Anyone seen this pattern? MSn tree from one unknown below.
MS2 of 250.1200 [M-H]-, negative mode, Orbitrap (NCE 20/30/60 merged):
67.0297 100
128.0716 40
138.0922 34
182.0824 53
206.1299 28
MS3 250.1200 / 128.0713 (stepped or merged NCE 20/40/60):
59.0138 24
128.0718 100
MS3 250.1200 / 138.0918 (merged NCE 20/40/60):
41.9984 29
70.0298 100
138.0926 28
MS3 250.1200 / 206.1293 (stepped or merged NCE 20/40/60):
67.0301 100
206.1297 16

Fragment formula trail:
C12H16N3O3-, minus C6H6N2O gives C6H10NO2-
C12H16N3O3-, minus C4H4N2O2 gives C8H12NO-
C12H16N3O3-, minus CO2 gives C11H16N3O-
FORMULA	C12H17N3O3
SMILES	O=C(O)CC1CCCN1C(=O)CCn1cccn1
